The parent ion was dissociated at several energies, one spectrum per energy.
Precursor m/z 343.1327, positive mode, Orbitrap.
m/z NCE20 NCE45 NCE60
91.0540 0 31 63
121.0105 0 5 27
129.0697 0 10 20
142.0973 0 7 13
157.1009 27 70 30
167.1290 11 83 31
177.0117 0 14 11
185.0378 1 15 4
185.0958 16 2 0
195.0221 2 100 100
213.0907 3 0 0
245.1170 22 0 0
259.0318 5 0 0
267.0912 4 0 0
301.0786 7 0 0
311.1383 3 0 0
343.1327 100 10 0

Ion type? [M+H]+. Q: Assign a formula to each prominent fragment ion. 177.0117 C8H5N2OS+, 167.1290 C8H15N4+. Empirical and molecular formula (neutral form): C16H18N6OS. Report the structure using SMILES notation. n1nc2n(c1C(C)C)CCN(C(=O)c1cc(-c3cccs3)[nH]n1)C2. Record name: 5-[3-(PROPAN-2-YL)-5H,6H,7H,8H-[1,2,4]TRIAZOLO[4,3-A]PYRAZINE-7-CARBONYL]-3-(THIOPHEN-2-YL)-1H-PYRAZOLE.
